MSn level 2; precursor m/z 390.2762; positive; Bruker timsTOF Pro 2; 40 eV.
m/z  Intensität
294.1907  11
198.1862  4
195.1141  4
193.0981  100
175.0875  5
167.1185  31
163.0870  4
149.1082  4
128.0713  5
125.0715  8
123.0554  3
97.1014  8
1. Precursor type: [M+H]+
2. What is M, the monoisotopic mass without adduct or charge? 389.2678
3. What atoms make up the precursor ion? C22H36N3O3+
4. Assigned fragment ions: 198.1862 C12H24NO+; 195.1141 C10H15N2O2+; 193.0981 C10H13N2O2+; 175.0875 C10H11N2O+; 167.1185 C9H15N2O+; 128.0713 C6H10NO2+; 125.0715 C6H9N2O+; 97.1014 C7H13+
5. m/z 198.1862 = C12H24NO+
6. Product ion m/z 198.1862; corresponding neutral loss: C10H12N2O2
7. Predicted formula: C22H35N3O3
8. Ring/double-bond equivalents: 7
9. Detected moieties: amide; imidazole
10. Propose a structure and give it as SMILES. CCn1ccnc1C1OCCC1C(=O)N(CC1CCCO1)C1CCC(C)CC1
